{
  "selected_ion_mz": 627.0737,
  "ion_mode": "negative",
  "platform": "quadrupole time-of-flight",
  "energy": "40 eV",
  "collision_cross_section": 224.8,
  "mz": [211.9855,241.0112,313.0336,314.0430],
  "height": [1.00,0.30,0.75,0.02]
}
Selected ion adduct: [2M-H]-
Proposed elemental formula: C12H14N2O4S2
Main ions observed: 241.0112 C9H9N2O2S2-; 211.9855 C8H6NO2S2-
SMILES: Cc1nc2ccc(S(=O)(=O)N(C)C(C)C(=O)O)cc2s1
Compound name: 2-(N-methyl-2-methyl-1,3-benzothiazole-6-sulfonamido)propanoic acid
